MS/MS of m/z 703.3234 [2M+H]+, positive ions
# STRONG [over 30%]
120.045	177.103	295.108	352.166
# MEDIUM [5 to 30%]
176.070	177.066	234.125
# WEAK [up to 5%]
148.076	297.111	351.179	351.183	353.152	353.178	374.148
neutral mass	351.1583
formula	C20H21N3O3
smiles	O=C(Cc1ccccc1)NCC(=O)Nc1ccc(C(=O)NC2CC2)cc1
instrument	Bruker timsTOF Pro 2
collision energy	40 eV
ccs	269.2
